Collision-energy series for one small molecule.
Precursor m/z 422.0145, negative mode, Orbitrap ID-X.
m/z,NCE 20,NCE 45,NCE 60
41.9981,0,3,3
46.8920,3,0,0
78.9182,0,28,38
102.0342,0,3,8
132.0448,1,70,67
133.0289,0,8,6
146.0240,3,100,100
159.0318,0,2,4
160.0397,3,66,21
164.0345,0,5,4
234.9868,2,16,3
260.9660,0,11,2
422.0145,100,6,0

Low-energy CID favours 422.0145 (C20H13BrN3O3-), whereas high-energy CID favours 146.0240 (C8H4NO2-).
1. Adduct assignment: [M-H]-
2. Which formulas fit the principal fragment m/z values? 260.9660 C11H6BrN2O-; 234.9868 C10H8BrN2-; 160.0397 C9H6NO2-; 146.0240 C8H4NO2-; 132.0448 C8H6NO-; 78.9182 Br-
3. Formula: C20H14BrN3O3
4. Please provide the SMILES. Cc1cc(NC(=O)CN2C(=O)c3ccccc3C2=O)c2cc(Br)ccc2n1
